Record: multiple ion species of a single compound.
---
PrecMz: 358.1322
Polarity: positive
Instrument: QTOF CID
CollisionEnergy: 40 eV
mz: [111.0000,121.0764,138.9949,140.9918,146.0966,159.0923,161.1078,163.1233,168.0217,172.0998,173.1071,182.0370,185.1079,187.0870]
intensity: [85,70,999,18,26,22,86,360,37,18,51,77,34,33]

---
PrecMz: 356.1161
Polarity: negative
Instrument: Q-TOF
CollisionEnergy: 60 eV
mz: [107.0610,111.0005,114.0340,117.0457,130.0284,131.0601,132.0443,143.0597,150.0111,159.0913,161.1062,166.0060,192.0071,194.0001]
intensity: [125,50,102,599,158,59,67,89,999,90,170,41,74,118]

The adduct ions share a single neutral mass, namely 357.1249 from 358.1322 as [M+H]+; 357.1234 from 356.1161 as [M-H]-.
FORMULA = C19H20ClN3O2
FRAGMENTS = from the [M-H]- precursor, 161.1062 C10H13N2-; 150.0111 C8H5ClN-; 130.0284 C8H4NO-; 117.0457 C7H5N2-; 107.0610 C6H7N2-
SMILES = O=C(CNC(=O)c1cccc(Cl)c1)Nc1ccccc1N1CCCC1
